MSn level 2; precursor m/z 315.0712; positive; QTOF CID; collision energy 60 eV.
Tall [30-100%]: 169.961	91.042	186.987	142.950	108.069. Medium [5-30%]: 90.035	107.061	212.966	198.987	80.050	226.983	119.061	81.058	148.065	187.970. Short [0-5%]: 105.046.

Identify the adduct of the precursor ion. [M+H]+
Neutral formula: C13H19BrN2O2
Groups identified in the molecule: amide; methoxy; pyridine; aryl bromide
SMILES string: CCC(C)C(OC)C(=O)Nc1ncc(C)cc1Br
